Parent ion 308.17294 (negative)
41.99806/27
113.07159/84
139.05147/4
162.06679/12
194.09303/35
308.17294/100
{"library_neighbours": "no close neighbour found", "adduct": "[M-H]-", "neutral_mass": "309.1801", "formula": "C14H23N5O3", "precursor_ion": "C14H22N5O3-", "smiles": "COCCn1nc(C)c(NC(=O)N2CCNC(=O)C2C)c1C", "instrument": "Orbitrap ID-X", "collision_energy": "NCE 20%"}
